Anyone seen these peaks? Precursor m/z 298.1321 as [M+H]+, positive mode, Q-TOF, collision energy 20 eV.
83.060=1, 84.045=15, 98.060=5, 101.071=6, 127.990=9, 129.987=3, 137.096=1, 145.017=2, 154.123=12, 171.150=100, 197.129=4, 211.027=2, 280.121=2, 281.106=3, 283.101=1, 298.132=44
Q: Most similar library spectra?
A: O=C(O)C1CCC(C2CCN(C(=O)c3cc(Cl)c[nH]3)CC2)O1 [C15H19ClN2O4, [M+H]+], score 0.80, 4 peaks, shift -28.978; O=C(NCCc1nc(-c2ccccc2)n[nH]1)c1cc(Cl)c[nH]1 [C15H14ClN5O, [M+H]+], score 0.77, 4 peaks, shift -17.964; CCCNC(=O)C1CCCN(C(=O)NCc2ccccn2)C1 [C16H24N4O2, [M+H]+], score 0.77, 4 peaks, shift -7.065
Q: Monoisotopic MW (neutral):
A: 297.1244
Q: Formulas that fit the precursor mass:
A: C14H20ClN3O2 (+1.4 ppm), C10H21FN3O4P (-1.8 ppm), C11H21ClFN3O3 (-2.4 ppm), C10H18F3N5S (+4.5 ppm), C20H15N3 (-6.0 ppm); 29 CHNOPSFCl formulas within 10 ppm
Q: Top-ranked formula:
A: C14H20ClN3O2
Q: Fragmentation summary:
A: 281.106 C14H18ClN2O2+, 197.129 C10H17N2O2+, 171.150 C9H19N2O+, 154.123 C9H16NO+, 127.990 C5H3ClNO+, 101.071 C4H9N2O+, 98.060 C5H8NO+, 84.045 C4H6NO+
Q: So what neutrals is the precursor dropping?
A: H3N (ammonia) to 281.106
Q: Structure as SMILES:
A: CC(C)(C)C1NC(=O)CCC1NC(=O)c1cc(Cl)c[nH]1
Q: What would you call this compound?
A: N-[(2S,3R)-2-tert-butyl-6-oxopiperidin-3-yl]-4-chloro-1H-pyrrole-2-carboxamide
